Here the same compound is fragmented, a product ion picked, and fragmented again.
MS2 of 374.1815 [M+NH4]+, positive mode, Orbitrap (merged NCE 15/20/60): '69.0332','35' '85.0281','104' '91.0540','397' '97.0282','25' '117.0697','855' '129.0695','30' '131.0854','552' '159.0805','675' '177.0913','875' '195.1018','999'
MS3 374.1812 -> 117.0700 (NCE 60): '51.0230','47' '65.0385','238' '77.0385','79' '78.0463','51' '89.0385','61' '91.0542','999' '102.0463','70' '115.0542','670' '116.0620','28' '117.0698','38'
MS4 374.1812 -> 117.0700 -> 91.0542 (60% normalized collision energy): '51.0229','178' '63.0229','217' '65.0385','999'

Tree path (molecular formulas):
C17H28NO8+ -(C8H19NO8)-> C9H9+ -(C2H2)-> C7H7+
Formula	C17H24O8
Smiles	O=C(O)CC(CCc1ccccc1)OC1OC(CO)C(O)C(O)C1O
